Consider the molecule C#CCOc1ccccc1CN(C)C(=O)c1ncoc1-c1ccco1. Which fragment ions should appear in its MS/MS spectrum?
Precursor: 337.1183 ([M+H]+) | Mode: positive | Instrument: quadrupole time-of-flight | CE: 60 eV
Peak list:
89.038 / 15 = C7H5+
91.055 / 55 = C7H7+
115.055 / 100 = C9H7+
127.054 / 18 = C10H7+
128.062 / 36 = C10H8+
131.049 / 15 = C9H7O+
152.062 / 23
154.067 / 22 = C11H8N+
155.050 / 19 = C11H7O+
156.057 / 23 = C11H8O+
165.071 / 17
171.044 / 20 = C11H7O2+
182.061 / 24 = C12H8NO+
183.067 / 14
210.055 / 17
238.049 / 27 = C14H8NO3+
CCS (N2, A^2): 170.4
